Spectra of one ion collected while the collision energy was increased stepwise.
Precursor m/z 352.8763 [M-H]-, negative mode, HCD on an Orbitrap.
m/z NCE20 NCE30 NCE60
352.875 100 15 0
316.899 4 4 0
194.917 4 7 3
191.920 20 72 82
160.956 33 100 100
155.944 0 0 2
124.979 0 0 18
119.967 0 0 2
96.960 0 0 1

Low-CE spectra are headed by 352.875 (C12H5Cl4O2S-); high-CE spectra are headed by 160.956 (C6H3Cl2O-).
Fragments: 191.920 C6H2Cl2OS-, 160.956 C6H3Cl2O-, 124.979 C6H2ClO-
Formula: C12H6Cl4O2S
Smiles: Oc1c(Cl)cc(Cl)cc1Sc1cc(Cl)cc(Cl)c1O
Name: bithionol
